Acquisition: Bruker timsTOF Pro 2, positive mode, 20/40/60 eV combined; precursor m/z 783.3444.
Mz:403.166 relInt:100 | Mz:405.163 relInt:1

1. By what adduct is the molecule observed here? [2M+Na]+
2. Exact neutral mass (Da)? 380.1770
3. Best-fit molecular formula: C19H28N2O4S
4. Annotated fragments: 403.166 C19H28N2NaO4S+
